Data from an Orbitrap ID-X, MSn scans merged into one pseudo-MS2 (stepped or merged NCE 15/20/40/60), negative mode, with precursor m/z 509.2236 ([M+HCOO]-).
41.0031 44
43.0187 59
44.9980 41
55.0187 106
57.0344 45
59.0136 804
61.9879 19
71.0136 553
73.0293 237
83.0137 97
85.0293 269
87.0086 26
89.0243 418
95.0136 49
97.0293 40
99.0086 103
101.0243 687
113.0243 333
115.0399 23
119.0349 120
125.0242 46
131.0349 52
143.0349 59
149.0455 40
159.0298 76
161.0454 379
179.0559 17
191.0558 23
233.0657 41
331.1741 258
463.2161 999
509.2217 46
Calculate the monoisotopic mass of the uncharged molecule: 464.2258
Elemental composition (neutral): C21H36O11
Identify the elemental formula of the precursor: C22H37O13-
Major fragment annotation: 463.2161 C21H35O11-, 161.0454 C6H9O5-, 113.0243 C5H5O3-, 101.0243 C4H5O3-, 89.0243 C3H5O3-, 85.0293 C4H5O2-, 71.0136 C3H3O2-, 59.0136 C2H3O2-
What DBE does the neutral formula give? 4
Propose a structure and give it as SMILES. CC12CCC(C(OC3OC(COC4OCC(O)(CO)C4O)C(O)C(O)C3O)C1)C(C)(C)O2
